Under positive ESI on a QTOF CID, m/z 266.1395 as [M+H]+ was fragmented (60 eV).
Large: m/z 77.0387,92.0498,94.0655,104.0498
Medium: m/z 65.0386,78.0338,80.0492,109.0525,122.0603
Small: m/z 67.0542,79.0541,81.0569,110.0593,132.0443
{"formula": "C14H19NO4", "name": "ethyl 2-[3-(2-methylpropanamido)phenoxy]acetate", "smiles": "CCOC(=O)COc1cccc(NC(=O)C(C)C)c1"}
